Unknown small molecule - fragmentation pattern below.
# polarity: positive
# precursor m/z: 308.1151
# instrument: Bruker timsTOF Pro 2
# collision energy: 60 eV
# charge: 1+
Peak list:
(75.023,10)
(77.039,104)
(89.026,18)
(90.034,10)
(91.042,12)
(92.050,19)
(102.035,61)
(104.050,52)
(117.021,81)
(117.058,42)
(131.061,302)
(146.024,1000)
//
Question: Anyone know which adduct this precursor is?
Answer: [M+H]+
Question: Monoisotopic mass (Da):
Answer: 307.1069
Question: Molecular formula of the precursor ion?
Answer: C16H14N5O2+
Question: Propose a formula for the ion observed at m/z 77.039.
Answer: C6H5+
Question: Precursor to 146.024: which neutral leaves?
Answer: C8H10N4
Question: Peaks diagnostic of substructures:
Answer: 77.039 = phenyl
Question: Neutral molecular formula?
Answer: C16H13N5O2
Question: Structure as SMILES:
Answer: C(#N)c1ccc(OCc2nnnn2-c2ccccc2)c(OC)c1
